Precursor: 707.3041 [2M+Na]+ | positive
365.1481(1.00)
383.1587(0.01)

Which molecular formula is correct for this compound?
C19H22N2O4
Which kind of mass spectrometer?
Bruker timsTOF Pro 2
Collision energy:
stepped 20/40/60 eV
Collision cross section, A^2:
261.0
